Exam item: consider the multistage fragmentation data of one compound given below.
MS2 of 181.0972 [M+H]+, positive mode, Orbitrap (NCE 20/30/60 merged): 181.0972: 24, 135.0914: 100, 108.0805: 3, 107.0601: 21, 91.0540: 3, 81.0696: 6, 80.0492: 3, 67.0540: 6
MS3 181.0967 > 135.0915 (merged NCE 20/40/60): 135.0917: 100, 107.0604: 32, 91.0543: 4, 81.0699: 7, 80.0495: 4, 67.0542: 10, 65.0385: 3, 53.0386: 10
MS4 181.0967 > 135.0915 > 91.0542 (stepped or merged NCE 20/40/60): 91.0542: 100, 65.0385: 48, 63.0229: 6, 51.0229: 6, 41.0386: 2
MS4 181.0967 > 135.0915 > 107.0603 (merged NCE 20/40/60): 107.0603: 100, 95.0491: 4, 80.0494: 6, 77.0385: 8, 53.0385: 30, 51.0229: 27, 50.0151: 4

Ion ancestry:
C9H13N2O2+ -(CH2O2)-> C8H11N2+ -(CH4N2)-> C7H7+
C9H13N2O2+ -(CH2O2)-> C8H11N2+ -(C2H4)-> C6H7N2+
Formula	C9H12N2O2
Smiles	O=C(O)Cc1n[nH]c2c1CCCC2
